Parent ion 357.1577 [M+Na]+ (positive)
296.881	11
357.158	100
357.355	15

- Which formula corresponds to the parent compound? C18H23FN2O3
- Instrument: Orbitrap ID-X
- Collision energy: NCE 20%
